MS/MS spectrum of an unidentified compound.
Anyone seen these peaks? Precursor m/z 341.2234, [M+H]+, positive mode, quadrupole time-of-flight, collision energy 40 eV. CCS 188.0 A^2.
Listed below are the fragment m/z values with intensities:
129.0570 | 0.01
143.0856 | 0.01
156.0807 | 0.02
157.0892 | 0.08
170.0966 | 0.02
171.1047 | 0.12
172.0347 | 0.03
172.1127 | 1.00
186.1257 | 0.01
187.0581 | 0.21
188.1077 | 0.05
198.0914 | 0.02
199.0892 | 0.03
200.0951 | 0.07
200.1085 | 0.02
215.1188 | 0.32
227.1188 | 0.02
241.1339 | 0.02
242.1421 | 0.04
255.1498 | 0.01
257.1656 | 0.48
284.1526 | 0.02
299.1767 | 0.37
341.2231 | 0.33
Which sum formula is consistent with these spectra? C21H28N2O2. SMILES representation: CC(C)c1cc(C(=O)N(C(C)C)C2CCOCC2)c2ccccc2n1.
